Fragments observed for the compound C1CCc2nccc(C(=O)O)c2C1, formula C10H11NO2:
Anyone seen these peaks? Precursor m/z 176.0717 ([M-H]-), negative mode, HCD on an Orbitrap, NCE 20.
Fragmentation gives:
[108.0452] 13 [C6H6NO-] | [120.0450] 4 [C7H6NO-] | [128.0502] 57 [C9H6N-] | [130.0658] 22 [C9H8N-] | [132.0815] 100 [C9H10N-] | [144.0452] 7 [C9H6NO-] | [146.0608] 41 [C9H8NO-] | [176.0713] 86 [C10H10NO2-]
